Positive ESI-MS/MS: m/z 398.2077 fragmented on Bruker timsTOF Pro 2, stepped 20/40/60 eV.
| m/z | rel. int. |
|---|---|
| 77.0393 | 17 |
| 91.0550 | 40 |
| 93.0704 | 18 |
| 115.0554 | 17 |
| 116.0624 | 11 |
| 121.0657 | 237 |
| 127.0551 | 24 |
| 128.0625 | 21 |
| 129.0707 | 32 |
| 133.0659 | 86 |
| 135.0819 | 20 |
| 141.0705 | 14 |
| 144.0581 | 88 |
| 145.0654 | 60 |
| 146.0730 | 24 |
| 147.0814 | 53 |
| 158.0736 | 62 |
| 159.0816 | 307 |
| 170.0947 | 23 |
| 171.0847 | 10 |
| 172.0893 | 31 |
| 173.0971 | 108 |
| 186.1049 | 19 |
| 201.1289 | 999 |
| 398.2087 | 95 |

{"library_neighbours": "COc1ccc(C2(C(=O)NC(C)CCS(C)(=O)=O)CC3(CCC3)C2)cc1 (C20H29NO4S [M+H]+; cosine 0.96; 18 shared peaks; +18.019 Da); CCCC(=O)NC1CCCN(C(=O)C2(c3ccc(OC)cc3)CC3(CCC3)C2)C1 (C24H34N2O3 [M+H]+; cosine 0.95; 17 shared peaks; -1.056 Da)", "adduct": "[M+H]+", "formula": "C22H27N3O4", "fragments": "201.1289 C14H17O+; 159.0816 C11H11O+; 121.0657 C8H9O+", "rdbe": "11", "smiles": "COc1ccc(C2(C(=O)N3CCOC(c4nnc(C)o4)C3)CC3(CCC3)C2)cc1"}
